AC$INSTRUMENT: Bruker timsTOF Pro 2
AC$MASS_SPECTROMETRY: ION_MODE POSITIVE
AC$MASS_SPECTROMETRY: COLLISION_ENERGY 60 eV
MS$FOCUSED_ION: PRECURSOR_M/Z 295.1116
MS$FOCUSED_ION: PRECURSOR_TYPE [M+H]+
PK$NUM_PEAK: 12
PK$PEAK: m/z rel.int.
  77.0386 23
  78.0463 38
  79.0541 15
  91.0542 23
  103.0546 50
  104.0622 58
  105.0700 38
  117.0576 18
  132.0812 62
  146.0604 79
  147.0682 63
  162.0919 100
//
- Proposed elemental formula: C14H18N2O3S
- Structure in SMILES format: COc1cccc2c1CCN(S(=O)(=O)CCCC#N)C2
